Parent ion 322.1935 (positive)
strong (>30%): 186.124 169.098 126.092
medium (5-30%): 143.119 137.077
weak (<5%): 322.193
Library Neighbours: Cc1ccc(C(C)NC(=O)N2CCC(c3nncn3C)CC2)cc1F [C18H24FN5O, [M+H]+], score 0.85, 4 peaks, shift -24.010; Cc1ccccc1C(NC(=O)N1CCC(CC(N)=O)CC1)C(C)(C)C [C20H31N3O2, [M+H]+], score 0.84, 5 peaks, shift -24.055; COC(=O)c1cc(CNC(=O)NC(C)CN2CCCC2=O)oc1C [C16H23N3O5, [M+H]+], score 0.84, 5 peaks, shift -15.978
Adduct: [M+H]+
Formula: C17H24FN3O2
Precursor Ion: C17H25FN3O2+
Fragments: 186.124 C8H16N3O2+; 169.098 C8H13N2O2+; 126.092 C7H12NO+
Smiles: Cc1ccc(C(C)NC(=O)N2CCCC(CC(N)=O)C2)cc1F
Instrument: Bruker timsTOF Pro 2
Collision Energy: 20 eV
Ccs: 176.7
